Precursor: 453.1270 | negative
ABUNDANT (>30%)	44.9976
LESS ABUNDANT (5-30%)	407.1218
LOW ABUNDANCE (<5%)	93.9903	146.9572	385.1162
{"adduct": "[M+HCOO]-", "neutral_mass": "408.1290", "candidate_formulas": "C18H24N4O3S2 (-0.5 ppm), C11H18F6N8S (+2.1 ppm), C14H27ClF2N2O5S (-2.3 ppm), C16H25ClN2O8 (-2.8 ppm), C22H23ClF2O3 (-3.9 ppm); 99 CHNOPSFCl formulas within 5 ppm", "formula": "C18H24N4O3S2", "precursor_ion": "C19H25N4O5S2-", "rdbe": "9", "smiles": "CN(C)c1ccc(CNC(=O)C2CCN(S(=O)(=O)c3cccs3)CC2)cn1", "instrument": "Orbitrap ID-X", "collision_energy": "20% (normalized)"}
